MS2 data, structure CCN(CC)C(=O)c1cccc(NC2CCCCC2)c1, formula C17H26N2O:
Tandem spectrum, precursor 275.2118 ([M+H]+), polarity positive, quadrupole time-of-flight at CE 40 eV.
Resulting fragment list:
65.039	4	C5H5+
72.045	8	C3H6NO+
83.086	6	C6H11+
92.050	100	C6H6N+
100.076	6	C5H10NO+
120.045	4	C7H6NO+
131.073	3	C9H9N+
132.081	2	C9H10N+
174.128	25	C12H16N+
202.123	33	C13H16NO+
Collision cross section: 173.0
